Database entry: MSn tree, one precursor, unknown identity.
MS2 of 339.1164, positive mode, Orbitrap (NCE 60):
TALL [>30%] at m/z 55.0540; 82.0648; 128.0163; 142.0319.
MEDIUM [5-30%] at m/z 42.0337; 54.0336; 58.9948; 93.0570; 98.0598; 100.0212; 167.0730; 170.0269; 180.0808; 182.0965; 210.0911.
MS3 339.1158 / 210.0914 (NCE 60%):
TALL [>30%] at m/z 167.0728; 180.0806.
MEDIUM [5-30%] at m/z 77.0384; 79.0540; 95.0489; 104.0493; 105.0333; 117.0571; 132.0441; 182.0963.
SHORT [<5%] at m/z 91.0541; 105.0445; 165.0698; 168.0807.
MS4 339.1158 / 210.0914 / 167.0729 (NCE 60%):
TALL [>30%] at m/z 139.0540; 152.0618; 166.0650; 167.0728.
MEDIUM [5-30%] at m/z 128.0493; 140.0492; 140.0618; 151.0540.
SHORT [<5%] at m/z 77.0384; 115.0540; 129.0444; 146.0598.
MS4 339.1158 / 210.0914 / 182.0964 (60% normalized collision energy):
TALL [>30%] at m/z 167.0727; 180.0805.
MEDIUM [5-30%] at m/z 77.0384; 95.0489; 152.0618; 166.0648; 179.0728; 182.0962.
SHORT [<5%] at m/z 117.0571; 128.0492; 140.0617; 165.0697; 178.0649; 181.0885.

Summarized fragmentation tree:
C19H19N2O2S+, minus C5H7NOS gives C14H12NO+, minus C2H3O gives C12H9N+
C19H19N2O2S+, minus C5H7NOS gives C14H12NO+, minus CO gives C13H12N+
adduct: [M+H]+
formula: C19H18N2O2S
smiles: Cc1nc(SCC(=O)N(c2ccccc2)c2ccccc2)oc1C
